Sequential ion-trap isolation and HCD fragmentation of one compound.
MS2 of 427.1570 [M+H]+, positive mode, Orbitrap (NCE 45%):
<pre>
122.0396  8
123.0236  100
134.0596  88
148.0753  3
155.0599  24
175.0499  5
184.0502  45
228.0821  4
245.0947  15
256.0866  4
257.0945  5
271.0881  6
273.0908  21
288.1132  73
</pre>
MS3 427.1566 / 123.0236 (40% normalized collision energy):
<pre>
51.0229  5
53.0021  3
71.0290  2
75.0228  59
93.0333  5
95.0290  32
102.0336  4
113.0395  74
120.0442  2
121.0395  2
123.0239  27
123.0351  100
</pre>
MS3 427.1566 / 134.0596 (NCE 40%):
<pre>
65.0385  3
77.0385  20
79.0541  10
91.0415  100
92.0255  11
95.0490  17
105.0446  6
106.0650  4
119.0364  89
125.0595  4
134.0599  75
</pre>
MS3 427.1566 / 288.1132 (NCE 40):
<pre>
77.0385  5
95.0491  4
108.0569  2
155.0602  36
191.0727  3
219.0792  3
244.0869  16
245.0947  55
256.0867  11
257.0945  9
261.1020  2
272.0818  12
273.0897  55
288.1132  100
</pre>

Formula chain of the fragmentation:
C25H20FN4O2+, minus C18H16N4O gives C7H4FO+
C25H20FN4O2+, minus C17H12FN3O gives C8H8NO+
C25H20FN4O2+, minus C7H6FNO gives C18H14N3O+
From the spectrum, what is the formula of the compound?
C25H19FN4O2
Best-matching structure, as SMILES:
COc1ccc(C2=NN(C(=O)c3ccccc3F)C(c3ccc4nccnc4c3)C2)cc1
